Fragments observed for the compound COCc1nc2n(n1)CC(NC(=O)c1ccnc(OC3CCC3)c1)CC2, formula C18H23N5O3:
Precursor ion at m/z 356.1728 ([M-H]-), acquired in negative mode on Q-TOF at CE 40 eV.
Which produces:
148.077	999	C9H10NO-
164.083	761	C8H10N3O-
93.023	404
356.174	385	C18H22N5O3-
207.089	236	C9H11N4O2-
231.114	201	C13H15N2O2-
302.126	116	C14H16N5O3-
126.067	100	C5H8N3O-
191.082	94	C10H11N2O2-
328.142	90	C16H18N5O3-
190.088	84	C11H12NO2-
94.041	76	C4H4N3-
138.066	75	C6H8N3O-
120.045	67	C7H6NO-
94.031	57	C5H4NO-
150.067	50	C7H8N3O-
CCS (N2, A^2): 199.8
